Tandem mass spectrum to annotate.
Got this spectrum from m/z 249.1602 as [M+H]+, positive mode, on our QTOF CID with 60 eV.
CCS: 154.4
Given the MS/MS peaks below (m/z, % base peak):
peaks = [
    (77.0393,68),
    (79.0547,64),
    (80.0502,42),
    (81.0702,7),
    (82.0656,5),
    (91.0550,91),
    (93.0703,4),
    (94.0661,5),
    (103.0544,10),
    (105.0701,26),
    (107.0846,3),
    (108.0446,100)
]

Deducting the [M+H]+ adduct from the precursor gives 249.1602 - 1.0073 = 248.1529 Da.
7 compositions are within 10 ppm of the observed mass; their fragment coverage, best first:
C14H20N2O2 +1.8 ppm, 98%
C7H17FN8O +8.0 ppm, 76%
C11H21FN2O3 -2.8 ppm, 51%
C7H20N8S -1.0 ppm, 29%
C9H21ClN6 +5.2 ppm, 26%
C14H20N2O2 explains the most fragment signal, so it is taken as the formula (+1.8 ppm, 6 rings plus double bonds).
Assigned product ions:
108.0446 C6H6NO+, loss of C8H15NO
105.0701 C8H9+, loss of C6H12N2O2
103.0544 C8H7+, loss of C6H14N2O2
91.0550 C7H7+, loss of C7H14N2O2
80.0502 C5H6N+, loss of C9H15NO2
79.0547 C6H7+, loss of C8H14N2O2
77.0393 C6H5+, loss of C8H16N2O2
Parts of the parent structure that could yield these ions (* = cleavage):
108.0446 *C(=O)c1cccn1C
80.0502 *c1cccn1C
Spectrum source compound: Cn1cccc1C(=O)N1CC2CCC1C(CO)C2, C14H20N2O2.
